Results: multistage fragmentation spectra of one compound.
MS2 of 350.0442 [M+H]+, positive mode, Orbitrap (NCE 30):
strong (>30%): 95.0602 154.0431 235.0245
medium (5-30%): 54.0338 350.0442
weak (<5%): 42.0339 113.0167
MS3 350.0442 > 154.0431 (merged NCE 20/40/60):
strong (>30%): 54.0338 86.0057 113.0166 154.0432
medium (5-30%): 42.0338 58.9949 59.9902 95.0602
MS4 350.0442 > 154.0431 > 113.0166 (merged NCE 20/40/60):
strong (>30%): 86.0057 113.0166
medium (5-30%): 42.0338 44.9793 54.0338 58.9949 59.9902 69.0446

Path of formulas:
C12H12ClF3N5S+ -(C6H4ClF3N2)-> C6H8N3S+ -(C2H3N)-> C4H5N2S+
What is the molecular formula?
C12H11ClF3N5S
Give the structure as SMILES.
Cc1nnc(N2CC(Nc3ncc(C(F)(F)F)cc3Cl)C2)s1
